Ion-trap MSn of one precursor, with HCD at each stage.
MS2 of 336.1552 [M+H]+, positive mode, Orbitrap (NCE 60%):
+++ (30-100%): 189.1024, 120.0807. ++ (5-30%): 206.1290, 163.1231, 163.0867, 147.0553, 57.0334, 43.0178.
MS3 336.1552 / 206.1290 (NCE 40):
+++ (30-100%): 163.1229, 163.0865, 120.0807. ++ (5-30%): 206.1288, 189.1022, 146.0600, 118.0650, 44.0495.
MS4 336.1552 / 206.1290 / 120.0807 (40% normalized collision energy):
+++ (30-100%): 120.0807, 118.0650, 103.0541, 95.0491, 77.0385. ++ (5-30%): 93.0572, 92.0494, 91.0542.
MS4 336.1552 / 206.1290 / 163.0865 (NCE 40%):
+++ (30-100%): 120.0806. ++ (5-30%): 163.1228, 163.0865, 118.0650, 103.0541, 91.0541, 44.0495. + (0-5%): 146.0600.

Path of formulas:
C16H22N3O5+, minus C5H6O4 gives C11H16N3O+, minus C3H6N2O gives C8H10N+
C16H22N3O5+, minus C5H6O4 gives C11H16N3O+, minus C2H5N gives C9H11N2O+
{"formula": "C16H21N3O5", "smiles": "COC(C)(C(=O)O)C(=O)N1CCN(c2ccc(C(N)=O)cc2)CC1"}
